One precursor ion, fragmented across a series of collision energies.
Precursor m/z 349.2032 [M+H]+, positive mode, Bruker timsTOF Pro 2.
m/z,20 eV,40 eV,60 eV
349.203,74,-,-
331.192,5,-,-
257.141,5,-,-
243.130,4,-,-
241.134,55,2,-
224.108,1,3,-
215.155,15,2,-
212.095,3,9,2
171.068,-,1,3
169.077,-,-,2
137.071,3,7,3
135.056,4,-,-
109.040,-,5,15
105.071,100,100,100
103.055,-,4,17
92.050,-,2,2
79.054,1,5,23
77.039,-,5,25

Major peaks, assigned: 241.134 C15H17N2O+; 109.040 C5H5N2O+; 105.071 C8H9+; 103.055 C8H7+; 79.054 C6H7+; 77.039 C6H5+
Determine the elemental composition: C21H24N4O
What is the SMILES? CCn1nc(C)cc1C(=O)N(Cc1ccccn1)Cc1ccccc1C
State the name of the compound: 1-ethyl-3-methyl-N-[(2-methylphenyl)methyl]-N-[(pyridin-2-yl)methyl]-1H-pyrazole-5-carboxamide
